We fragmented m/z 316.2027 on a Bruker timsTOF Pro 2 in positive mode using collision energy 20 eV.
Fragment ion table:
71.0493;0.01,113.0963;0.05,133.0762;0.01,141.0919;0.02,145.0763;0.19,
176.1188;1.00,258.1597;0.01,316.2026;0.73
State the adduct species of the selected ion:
[M+H]+
Give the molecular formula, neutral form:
C18H25N3O2
RDB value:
8
Structure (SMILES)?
CCC1OCCCC1C(=O)N(C)Cc1nc2ccccc2n1C
Putative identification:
2-ethyl-N-methyl-N-[(1-methyl-1H-1,3-benzodiazol-2-yl)methyl]oxane-3-carboxamide
